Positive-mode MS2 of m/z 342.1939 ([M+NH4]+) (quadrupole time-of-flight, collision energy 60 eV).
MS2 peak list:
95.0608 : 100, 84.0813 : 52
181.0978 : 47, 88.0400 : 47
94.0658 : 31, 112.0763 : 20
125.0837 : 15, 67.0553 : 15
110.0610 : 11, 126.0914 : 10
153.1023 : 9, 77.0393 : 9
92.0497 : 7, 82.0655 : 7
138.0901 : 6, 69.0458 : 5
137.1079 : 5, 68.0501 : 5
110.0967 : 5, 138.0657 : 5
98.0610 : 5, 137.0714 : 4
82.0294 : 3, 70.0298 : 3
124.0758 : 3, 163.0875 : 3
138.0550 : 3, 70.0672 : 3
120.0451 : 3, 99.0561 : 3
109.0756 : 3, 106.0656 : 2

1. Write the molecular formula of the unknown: C18H20N4O2
2. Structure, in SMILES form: Cc1ccc(C(=O)N2CCN(C(=O)c3cncnc3C)CC2)cc1
